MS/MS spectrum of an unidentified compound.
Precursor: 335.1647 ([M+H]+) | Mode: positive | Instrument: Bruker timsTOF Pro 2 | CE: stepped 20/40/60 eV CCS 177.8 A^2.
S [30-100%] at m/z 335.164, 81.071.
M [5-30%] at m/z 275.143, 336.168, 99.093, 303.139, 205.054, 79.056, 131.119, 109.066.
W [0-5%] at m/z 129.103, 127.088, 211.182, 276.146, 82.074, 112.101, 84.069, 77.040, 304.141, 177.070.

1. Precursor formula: C14H27N2O5S+
2. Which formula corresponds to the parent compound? C14H26N2O5S
3. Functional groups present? ester; alcohol; methoxy; tertiary amine; sulfonamide; piperazine
4. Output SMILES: C1CN(S(=O)(=O)CC2(C(=O)OC)CCCC2)CCN1CCO
